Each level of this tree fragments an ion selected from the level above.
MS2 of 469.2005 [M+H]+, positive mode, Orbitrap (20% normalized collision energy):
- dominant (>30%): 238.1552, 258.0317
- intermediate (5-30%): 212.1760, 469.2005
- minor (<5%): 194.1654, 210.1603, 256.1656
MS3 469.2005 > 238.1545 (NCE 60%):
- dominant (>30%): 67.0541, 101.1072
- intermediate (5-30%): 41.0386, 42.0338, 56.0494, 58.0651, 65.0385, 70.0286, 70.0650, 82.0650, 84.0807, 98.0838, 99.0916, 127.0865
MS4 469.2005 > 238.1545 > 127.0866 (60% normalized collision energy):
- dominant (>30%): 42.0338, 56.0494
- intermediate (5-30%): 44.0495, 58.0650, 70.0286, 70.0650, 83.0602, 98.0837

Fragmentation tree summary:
C25H30ClN4O3+ -(C13H10ClNO)-> C12H20N3O2+ -(C6H9NO)-> C6H11N2O+
FORMULA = C25H29ClN4O3
NAME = 1-(1-{4-[(4-CHLOROPHENYL)METHYL]-4H-FURO[3,2-B]PYRROLE-5-CARBONYL}PIPERIDINE-4-CARBONYL)-4-METHYLPIPERAZINE
SMILES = CN1CCN(C(=O)C2CCN(C(=O)c3cc4occc4n3Cc3ccc(Cl)cc3)CC2)CC1
